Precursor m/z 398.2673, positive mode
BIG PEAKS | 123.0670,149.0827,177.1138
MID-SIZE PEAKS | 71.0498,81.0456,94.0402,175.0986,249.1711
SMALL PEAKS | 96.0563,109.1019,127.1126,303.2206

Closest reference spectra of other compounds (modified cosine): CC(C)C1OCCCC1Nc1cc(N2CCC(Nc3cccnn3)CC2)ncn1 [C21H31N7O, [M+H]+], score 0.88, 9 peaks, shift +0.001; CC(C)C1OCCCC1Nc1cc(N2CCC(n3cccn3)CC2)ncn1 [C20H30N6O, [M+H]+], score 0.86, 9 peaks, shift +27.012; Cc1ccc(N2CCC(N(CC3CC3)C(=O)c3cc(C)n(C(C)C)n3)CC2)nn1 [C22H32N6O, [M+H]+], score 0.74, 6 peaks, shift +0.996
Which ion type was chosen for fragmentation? [M+H]+
Which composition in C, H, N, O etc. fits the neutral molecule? C21H31N7O
Annotated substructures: piperidine, pyrimidine
Annotated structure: CC(C)C1OCCCC1Nc1ccnc(N2CCC(Nc3cccnn3)CC2)n1
Instrument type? Bruker timsTOF Pro 2
Energy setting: 60 eV
Collision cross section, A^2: 197.9
